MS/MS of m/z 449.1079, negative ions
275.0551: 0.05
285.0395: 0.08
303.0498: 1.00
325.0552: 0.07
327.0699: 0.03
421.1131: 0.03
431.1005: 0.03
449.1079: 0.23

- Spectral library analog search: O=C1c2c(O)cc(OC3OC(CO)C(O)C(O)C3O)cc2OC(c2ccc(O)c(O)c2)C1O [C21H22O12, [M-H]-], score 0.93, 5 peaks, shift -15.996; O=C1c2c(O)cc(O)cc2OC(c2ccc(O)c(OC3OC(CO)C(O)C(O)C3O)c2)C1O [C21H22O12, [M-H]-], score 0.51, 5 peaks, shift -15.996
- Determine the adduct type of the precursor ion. [M-H]-
- Neutral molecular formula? C21H22O11
- Where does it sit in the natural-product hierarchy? Shikimates and Phenylpropanoids / Flavonoids / Dihydroflavonols
- Detected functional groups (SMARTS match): ketone; phenol; alcohol; glycoside; benzene ring
- Please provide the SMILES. CC1OC(Oc2cc(O)c3c(c2)OC(c2ccc(O)c(O)c2)C(O)C3=O)C(O)C(O)C1O
- Name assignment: Taxifolin 7-O-rhamnoside
- Found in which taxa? Hypericum japonicum
- MS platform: Orbitrap ID-X
- Which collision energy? NCE 15
